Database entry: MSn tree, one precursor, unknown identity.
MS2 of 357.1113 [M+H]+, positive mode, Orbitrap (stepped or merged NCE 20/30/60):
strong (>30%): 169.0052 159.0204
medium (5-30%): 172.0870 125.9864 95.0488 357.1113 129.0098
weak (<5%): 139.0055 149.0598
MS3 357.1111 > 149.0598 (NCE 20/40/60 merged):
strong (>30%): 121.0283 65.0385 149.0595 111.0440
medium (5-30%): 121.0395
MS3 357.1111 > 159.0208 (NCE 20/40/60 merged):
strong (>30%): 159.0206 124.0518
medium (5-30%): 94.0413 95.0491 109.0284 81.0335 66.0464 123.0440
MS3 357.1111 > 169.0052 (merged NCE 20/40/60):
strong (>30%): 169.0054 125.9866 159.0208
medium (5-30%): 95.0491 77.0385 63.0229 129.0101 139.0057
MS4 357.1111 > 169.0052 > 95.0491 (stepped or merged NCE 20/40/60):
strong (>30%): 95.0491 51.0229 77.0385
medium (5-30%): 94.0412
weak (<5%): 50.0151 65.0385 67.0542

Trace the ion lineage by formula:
C18H18ClN4O2+ -(C9H9ClN4)-> C9H9O2+
C18H18ClN4O2+ -(C10H12N4)-> C8H6ClO2+
Top-ranked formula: C18H17ClN4O2
Please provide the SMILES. O=C(NCCc1cnn(-c2ccccc2)n1)c1cc(Cl)cc(OC)c1
